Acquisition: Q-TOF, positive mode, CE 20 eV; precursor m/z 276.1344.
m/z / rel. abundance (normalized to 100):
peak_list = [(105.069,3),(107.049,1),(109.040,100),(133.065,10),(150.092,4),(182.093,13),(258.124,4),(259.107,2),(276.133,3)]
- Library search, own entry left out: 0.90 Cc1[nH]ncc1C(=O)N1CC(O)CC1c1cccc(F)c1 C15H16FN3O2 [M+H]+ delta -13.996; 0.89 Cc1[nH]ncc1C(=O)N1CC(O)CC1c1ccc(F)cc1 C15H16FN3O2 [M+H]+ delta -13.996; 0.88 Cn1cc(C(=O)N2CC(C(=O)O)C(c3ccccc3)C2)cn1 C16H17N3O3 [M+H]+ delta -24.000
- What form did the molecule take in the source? [M+H]+
- Formula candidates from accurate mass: C14H17N3O3 (+0.5 ppm), C9H18ClN7O (+3.6 ppm), C12H16F3N3O (+9.4 ppm); 17 CHNOPSFCl formulas within 10 ppm
- So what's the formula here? C14H17N3O3
- Assigned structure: Cn1cc(C(=O)NCC(O)COc2ccccc2)cn1
